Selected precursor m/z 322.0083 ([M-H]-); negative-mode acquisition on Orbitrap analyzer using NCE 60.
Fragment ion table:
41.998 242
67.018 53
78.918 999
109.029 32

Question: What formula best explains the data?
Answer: C14H14BrNO3
Question: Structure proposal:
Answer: O=C(NCCC(O)c1ccoc1)c1cccc(Br)c1
